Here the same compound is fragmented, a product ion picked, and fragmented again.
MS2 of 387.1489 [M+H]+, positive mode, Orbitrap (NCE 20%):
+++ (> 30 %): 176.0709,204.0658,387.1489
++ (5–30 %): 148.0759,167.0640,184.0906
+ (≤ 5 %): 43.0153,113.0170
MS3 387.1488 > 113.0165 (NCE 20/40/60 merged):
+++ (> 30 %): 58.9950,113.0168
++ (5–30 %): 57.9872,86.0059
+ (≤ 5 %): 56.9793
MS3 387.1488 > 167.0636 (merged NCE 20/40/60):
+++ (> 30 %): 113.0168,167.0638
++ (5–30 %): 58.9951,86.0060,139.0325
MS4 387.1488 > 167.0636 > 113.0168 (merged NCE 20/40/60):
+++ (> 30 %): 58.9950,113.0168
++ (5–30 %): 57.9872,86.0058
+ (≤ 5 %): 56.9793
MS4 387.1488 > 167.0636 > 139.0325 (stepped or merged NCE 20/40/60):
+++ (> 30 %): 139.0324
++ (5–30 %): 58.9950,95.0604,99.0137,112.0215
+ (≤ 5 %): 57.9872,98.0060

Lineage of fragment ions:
C19H23N4O3S+ -(C15H18N2O3)-> C4H5N2S+
C19H23N4O3S+ -(C11H12N2O3)-> C8H11N2S+ -(C4H6)-> C4H5N2S+
C19H23N4O3S+ -(C11H12N2O3)-> C8H11N2S+ -(C2H4)-> C6H7N2S+
{"formula": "C19H22N4O3S", "smiles": "CC1Oc2ccccc2N(CC(=O)NC2CCN(c3nccs3)CC2)C1=O"}
